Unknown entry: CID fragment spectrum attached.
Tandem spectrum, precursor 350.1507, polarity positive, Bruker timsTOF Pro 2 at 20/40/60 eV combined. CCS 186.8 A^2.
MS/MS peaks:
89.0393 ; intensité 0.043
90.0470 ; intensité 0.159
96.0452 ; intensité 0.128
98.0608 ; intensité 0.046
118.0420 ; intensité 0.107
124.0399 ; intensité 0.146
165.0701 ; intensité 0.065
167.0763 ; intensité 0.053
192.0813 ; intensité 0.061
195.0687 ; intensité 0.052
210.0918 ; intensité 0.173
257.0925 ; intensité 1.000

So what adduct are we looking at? [M+H]+
Chemical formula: C20H19N3O3
Identify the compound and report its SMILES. Cc1nc(C)c(C(=O)NCc2cccc(C(=O)Nc3ccccc3)c2)o1
Proper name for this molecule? 2,4-dimethyl-N-{[3-(phenylcarbamoyl)phenyl]methyl}-1,3-oxazole-5-carboxamide
